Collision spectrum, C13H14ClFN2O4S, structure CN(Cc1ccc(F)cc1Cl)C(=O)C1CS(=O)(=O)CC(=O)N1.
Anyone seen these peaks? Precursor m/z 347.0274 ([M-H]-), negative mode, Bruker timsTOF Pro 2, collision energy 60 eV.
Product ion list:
INTENSE, >30%:
78.9843; 110.0242; 63.9621
MODERATE, 5-30%:
93.0005; 79.9805; 110.0600
